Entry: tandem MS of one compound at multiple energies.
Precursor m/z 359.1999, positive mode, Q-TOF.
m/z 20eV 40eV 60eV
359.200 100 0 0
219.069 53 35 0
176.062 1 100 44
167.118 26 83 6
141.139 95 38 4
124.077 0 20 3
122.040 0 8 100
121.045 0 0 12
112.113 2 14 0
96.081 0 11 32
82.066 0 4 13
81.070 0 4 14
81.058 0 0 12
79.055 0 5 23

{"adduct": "[M+H]+", "fragments": "219.069 C10H8FN4O+; 176.062 C9H7FN3+; 167.118 C9H15N2O+; 141.139 C8H17N2+; 124.077 C7H10NO+; 112.113 C7H14N+; 96.081 C6H10N+; 82.066 C5H8N+", "formula": "C18H23FN6O", "smiles": "CN1CCC2(CCN(C(=O)NCc3nc(-c4ccc(F)cc4)n[nH]3)C2)C1"}
